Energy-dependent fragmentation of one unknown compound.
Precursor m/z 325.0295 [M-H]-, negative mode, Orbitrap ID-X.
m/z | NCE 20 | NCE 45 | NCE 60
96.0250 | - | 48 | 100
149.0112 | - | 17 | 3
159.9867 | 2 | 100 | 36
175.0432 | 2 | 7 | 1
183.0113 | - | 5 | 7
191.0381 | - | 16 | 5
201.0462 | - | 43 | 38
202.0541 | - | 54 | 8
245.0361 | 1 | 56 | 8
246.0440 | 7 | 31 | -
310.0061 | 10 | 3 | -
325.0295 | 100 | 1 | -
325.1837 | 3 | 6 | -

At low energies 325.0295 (C13H10FN2O5S-) dominates the spectrum; 96.0250 (C5H3FN-) does so at high energies.
Which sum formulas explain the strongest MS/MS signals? 310.0061 C12H7FN2O5S-; 149.0112 C7H3NO3-; 96.0250 C5H3FN-. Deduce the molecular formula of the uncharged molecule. C13H11FN2O5S. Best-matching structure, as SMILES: COc1ccc(C(=O)O)cc1NS(=O)(=O)c1cncc(F)c1.
